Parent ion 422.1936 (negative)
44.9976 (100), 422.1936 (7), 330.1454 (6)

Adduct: [M+HCOO]-
Formula: C19H27N3O5
Fragments: 330.1454 C17H20N3O4-; 44.9976 CHO2-
Groups: ester, lactam, urea, benzene ring
Smiles: CCOC(=O)CCNC(=O)NCC1CC(=O)N(c2ccc(OCC)cc2)C1
Instrument: Orbitrap ID-X
Collision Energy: NCE 15
